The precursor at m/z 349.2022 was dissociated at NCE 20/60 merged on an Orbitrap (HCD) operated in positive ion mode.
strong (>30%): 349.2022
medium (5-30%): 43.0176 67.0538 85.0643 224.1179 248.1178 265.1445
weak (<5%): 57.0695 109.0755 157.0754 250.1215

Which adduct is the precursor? [M+H]+
Which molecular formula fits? C21H24N4O
Peak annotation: 265.1445 C16H17N4+; 85.0643 C5H9O+; 43.0176 C2H3O+
Neutral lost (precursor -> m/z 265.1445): C5H8O
Substructure-indicative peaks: 57.0695 = butyl cation
Enter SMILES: Cc1nn2c(NCC3CCCO3)c3c(nc2c1-c1ccccc1)CCC3
